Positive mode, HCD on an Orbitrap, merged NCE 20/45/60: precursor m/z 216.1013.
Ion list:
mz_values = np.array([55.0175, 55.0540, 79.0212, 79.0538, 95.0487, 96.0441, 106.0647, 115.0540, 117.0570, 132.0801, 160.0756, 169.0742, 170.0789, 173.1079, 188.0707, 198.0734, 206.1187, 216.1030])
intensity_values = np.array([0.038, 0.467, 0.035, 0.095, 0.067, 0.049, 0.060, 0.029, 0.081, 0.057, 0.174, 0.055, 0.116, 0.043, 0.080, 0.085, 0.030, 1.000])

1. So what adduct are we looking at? [M+H-H2O]+
2. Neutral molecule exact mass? 233.1052
3. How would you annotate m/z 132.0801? C9H10N+
4. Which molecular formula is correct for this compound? C13H15NO3
5. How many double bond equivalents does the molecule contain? 7
6. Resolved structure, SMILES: Cc1ccc(C(=O)O)cc1NC(=O)C1CCC1
